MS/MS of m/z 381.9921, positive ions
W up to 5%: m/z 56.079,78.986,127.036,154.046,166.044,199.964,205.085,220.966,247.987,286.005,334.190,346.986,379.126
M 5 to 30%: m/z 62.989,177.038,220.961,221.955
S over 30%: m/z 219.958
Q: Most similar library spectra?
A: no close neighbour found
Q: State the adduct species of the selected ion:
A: [M+H]+
Q: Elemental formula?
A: C13H14BrF2NO3S
Q: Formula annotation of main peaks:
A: 219.958 C7H5BrF2N+; 127.036 C7H5F2+; 78.986 CH3O2S+; 62.989 CH3OS+
Q: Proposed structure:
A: CC(C(=O)N1CCCc2c(Br)c(F)cc(F)c21)S(C)(=O)=O
Q: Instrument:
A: Bruker timsTOF Pro 2
Q: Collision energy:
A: 60 eV
Q: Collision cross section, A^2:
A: 167.3
